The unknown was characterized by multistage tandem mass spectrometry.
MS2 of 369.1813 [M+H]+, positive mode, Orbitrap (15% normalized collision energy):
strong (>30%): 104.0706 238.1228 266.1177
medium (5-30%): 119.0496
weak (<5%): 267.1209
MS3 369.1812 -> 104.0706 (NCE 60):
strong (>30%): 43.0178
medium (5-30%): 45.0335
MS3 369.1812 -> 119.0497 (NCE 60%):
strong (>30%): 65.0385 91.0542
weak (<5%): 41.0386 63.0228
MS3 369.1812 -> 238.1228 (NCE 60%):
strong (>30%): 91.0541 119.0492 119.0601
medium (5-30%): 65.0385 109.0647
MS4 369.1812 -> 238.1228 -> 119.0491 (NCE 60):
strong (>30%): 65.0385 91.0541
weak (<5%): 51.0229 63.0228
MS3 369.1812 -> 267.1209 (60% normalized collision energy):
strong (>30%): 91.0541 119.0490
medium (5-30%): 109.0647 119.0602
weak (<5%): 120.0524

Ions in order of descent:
C21H25N2O4+ -(C17H15NO2)-> C4H10NO2+
C21H25N2O4+ -(C13H18N2O3)-> C8H7O+
C21H25N2O4+ -(C5H9NO3)-> C16H16NO+ -(C8H9N)-> C8H7O+
Formula: C21H24N2O4
Smiles: COC(=O)CCNC(=O)C(Cc1ccccc1)NC(=O)c1ccc(C)cc1
